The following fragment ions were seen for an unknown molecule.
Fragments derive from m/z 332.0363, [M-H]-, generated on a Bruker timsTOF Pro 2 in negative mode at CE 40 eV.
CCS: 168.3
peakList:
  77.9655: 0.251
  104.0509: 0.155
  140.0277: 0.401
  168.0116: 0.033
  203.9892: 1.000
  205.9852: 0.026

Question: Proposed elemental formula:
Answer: C13H16ClNO5S
Question: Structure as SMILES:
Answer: Cc1ccc(Cl)c(S(=O)(=O)NC2(CC(=O)O)CCOC2)c1
